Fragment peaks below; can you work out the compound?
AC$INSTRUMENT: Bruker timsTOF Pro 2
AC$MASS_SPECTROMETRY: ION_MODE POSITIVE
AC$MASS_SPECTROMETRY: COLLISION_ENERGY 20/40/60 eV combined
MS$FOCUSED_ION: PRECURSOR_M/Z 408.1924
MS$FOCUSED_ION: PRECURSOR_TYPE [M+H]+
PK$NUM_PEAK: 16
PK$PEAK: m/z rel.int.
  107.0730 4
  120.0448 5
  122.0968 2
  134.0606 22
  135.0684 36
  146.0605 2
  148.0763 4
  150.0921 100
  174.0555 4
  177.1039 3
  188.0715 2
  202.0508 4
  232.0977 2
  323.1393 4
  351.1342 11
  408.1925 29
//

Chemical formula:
C23H25N3O4
Predicted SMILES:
C1(NC(=O)c2cccc(NC(=O)C3CC(=O)N(c4cc(C)ccc4OC)C3)c2)CC1
